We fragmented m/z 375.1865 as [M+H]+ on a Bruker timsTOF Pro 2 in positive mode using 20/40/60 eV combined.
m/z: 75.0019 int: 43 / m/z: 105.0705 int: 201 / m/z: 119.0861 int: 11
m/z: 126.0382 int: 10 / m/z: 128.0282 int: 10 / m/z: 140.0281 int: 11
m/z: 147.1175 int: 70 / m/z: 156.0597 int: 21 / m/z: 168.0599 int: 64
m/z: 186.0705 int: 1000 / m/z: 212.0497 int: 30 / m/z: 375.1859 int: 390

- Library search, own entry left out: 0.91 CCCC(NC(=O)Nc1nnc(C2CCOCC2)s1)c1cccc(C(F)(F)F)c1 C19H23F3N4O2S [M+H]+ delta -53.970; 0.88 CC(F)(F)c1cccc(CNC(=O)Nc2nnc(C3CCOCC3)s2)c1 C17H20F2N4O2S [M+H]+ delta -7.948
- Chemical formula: C19H26N4O2S
- Elucidated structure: CC(C)Cc1ccccc1CNC(=O)Nc1nnc(C2CCOCC2)s1
